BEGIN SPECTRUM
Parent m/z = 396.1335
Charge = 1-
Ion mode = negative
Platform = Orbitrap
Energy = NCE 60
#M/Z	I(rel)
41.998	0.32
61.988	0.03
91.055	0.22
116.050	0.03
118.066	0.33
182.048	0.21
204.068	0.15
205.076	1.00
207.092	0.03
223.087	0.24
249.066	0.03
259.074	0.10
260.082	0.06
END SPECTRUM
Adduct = [M-H]-
Formula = C24H19N3O3
Groups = carboxylic acid; amide; benzene ring; pyridine
Smiles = O=C(NC(Cc1ccccc1)C(=O)O)c1cc(-c2ccccn2)nc2ccccc12
